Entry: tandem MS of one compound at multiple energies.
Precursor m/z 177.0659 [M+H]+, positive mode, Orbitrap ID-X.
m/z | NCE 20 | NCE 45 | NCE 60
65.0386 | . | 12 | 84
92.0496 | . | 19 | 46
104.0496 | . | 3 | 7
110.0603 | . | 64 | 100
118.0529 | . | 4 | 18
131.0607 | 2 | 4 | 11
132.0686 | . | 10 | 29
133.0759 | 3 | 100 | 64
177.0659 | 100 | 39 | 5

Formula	C9H8N2O2
Smiles	O=C(O)c1cnc2cc(C)ccn12
